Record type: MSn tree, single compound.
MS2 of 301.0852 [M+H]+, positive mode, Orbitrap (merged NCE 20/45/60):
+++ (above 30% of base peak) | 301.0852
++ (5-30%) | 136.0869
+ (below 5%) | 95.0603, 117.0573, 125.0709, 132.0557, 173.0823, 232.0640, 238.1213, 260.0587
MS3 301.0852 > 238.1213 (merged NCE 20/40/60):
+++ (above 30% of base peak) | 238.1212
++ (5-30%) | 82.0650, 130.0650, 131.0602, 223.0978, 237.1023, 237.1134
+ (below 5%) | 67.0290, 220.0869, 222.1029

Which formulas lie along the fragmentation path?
C15H14ClN4O+ -(CClO)-> C14H14N4+
FORMULA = C15H13ClN4O
SMILES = Cc1cc(C)n(-c2nccnc2Oc2ccc(Cl)cc2)n1
NAME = 2-(4-chlorophenoxy)-3-(3,5-dimethyl-1H-pyrazol-1-yl)pyrazine
